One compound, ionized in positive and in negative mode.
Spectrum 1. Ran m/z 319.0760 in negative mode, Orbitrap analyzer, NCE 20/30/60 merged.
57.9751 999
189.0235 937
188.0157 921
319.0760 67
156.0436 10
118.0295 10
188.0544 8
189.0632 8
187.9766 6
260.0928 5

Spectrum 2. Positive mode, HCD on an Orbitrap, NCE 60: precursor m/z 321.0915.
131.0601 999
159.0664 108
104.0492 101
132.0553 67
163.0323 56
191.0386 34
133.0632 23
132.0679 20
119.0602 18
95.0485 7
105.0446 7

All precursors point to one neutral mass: 320.0833 from 319.0760 as [M-H]-, 320.0842 from 321.0915 as [M+H]+.
{"formula": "C16H12N6S", "fragments": "from the [M+H]+ precursor, 191.0386 C8H7N4S+; 163.0323 C8H7N2S+; 159.0664 C8H7N4+; 131.0601 C8H7N2+", "smiles": "c1ccc2[nH]c(CSc3n[nH]c4nc5ccccc5n34)nc2c1"}
